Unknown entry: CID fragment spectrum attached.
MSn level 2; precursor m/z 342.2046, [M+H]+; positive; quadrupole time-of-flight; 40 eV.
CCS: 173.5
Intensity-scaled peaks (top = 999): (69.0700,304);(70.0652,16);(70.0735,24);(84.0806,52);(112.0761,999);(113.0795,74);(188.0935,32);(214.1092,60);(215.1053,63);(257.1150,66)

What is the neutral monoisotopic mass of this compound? 341.1964. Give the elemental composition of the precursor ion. C17H24N7O+. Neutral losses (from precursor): C5H11N (piperidine) to 257.1150. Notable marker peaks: 84.0806 = tetrahydropyridinium (piperidine type). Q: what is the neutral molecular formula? C17H23N7O. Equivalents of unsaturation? 10. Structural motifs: aniline nitrogen; urea; piperidine; piperazine; pyrazole. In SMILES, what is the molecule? O=C(N1CCCCC1)N1CCN(c2cncc(-n3cccn3)n2)CC1.
